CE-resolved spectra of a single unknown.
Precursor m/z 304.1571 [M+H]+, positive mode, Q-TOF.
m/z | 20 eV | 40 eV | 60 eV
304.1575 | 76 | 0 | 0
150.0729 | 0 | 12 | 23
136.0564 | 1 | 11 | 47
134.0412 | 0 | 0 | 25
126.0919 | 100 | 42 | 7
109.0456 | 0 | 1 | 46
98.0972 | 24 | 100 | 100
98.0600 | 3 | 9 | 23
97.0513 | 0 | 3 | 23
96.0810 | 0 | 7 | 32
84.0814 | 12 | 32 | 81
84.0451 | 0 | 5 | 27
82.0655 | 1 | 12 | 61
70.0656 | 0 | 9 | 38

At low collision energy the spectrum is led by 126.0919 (C7H12NO+); at high energy, 98.0972 (C6H12N+) takes over.
Question: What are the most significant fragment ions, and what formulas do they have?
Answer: 126.0919 C7H12NO+, 109.0456 C7H6F+, 98.0972 C6H12N+, 98.0600 C5H8NO+, 96.0810 C6H10N+, 84.0814 C5H10N+, 84.0451 C4H6NO+, 82.0655 C5H8N+
Question: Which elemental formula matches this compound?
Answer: C15H18FN5O
Question: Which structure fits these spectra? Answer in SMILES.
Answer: Cc1cc(-c2nnn(CC(=O)N(C)CC3CC3)n2)ccc1F
Question: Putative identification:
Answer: N-(cyclopropylmethyl)-2-[5-(4-fluoro-3-methylphenyl)-2H-1,2,3,4-tetrazol-2-yl]-N-methylacetamide
